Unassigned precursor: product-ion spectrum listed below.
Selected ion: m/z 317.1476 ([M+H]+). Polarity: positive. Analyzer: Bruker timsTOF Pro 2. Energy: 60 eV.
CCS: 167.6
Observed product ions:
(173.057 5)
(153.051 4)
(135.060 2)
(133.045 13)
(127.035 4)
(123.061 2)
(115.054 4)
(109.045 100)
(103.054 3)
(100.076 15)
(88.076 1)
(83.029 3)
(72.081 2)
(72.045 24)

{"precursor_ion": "C15H20F3N2O2+", "fragments": "173.057 C9H8F3+; 153.051 C9H7F2+; 133.045 C9H6F+; 100.076 C5H10NO+; 72.045 C3H6NO+", "formula": "C15H19F3N2O2", "rdbe": "6", "smiles": "FC(F)(F)C(CC(=O)NCCC(=O)N(C)C)c1ccccc1"}
